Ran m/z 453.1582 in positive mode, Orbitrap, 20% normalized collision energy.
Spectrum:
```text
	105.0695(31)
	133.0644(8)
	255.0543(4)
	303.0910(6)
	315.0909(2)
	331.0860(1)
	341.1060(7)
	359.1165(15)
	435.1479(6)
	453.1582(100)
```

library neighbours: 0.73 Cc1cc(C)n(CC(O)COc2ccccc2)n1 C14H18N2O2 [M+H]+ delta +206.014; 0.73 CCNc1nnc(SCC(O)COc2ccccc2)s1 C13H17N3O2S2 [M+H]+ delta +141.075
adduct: [M+H]+
neutral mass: 452.1518
formula: C23H24N4O4S
precursor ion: C23H25N4O4S+
fragments: 359.1165 C17H19N4O3S+; 133.0644 C9H9O+; 105.0695 C8H9+
smiles: Cn1c(=O)[nH]c(=O)c2c1nc(SCCc1ccccc1)n2CC(O)COc1ccccc1
